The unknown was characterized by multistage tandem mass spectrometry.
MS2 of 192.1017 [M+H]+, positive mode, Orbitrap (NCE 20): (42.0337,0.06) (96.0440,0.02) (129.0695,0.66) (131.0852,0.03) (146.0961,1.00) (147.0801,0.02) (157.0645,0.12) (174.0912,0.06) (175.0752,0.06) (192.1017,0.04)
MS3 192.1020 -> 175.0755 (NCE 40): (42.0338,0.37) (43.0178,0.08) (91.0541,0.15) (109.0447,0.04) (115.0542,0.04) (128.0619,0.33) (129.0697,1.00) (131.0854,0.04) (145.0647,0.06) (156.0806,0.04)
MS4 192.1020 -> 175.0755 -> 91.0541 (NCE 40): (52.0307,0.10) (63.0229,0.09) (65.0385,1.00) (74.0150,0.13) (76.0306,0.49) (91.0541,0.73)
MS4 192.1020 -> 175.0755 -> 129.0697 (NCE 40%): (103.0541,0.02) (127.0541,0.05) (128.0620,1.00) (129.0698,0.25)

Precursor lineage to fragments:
C11H14NO2+ -(H3N)-> C11H11O2+ -(C4H4O2)-> C7H7+
C11H14NO2+ -(H3N)-> C11H11O2+ -(CH2O2)-> C10H9+
{"formula": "C11H13NO2", "smiles": "NC1(C(=O)O)CC(c2ccccc2)C1"}
